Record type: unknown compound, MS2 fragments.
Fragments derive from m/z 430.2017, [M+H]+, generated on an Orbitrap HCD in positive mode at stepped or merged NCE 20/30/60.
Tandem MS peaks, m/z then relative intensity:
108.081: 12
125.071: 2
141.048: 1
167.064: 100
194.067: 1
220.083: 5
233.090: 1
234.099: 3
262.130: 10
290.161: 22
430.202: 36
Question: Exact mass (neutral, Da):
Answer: 429.1947
Question: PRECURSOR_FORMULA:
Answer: C20H28N7O2S+
Question: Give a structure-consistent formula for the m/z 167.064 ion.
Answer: C8H11N2S+
Question: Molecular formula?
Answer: C20H27N7O2S
Question: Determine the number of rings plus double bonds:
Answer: 11
Question: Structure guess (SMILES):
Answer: S(CCn1c(N2CCC(C)CC2)nc2c1c(=O)[nH]c(=O)n2C)c1nc(C)cc(C)n1
